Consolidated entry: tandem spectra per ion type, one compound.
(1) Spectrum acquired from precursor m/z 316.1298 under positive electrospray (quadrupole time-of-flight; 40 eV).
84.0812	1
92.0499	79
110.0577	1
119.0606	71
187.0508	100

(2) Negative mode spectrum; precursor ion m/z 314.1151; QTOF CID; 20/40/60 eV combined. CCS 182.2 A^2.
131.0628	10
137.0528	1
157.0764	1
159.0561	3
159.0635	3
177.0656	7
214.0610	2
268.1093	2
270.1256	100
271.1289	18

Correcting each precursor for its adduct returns 315.1225 from 316.1298 as [M+H]+, 315.1224 from 314.1151 as [M-H]-.
Question: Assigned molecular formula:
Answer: C16H17N3O4
Question: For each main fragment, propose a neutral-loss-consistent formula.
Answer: from the [M+H]+ precursor, 187.0508 C10H7N2O2+; 119.0606 C7H7N2+; 92.0499 C6H6N+
Question: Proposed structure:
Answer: Cc1ccn2c(=O)c(C(=O)N3CCCCC3C(=O)O)cnc2c1
